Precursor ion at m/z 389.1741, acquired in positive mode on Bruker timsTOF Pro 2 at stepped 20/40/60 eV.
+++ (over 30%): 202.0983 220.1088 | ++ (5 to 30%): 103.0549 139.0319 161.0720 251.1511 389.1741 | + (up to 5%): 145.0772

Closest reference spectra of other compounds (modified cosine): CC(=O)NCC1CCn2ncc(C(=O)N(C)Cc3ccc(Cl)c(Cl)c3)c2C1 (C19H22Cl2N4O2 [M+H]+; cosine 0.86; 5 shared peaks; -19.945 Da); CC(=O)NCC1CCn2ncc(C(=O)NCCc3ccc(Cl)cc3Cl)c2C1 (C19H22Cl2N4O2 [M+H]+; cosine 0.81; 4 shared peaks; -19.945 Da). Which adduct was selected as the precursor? [M+H]+. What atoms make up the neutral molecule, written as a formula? C20H25ClN4O2. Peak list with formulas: 251.1511 C12H19N4O2+, 220.1088 C11H14N3O2+, 202.0983 C11H12N3O+, 139.0319 C8H8Cl+, 103.0549 C8H7+. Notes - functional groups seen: amide; benzene ring; pyrazole; aryl chloride. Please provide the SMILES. CC(=O)NCC1CCn2ncc(C(=O)N(C)C(C)c3cccc(Cl)c3)c2C1.
